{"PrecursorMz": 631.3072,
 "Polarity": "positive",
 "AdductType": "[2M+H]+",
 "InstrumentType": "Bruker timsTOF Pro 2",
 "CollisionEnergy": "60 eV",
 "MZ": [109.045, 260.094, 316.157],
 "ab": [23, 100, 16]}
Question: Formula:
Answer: C16H18FN5O
Question: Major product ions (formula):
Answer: 316.157 C16H19FN5O+, 260.094 C12H11FN5O+, 109.045 C7H6F+
Question: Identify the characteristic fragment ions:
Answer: 109.045 = fluorobenzyl
Question: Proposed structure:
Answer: CC(C)(C)n1cc(C#N)c(NC(=O)NCc2cccc(F)c2)n1
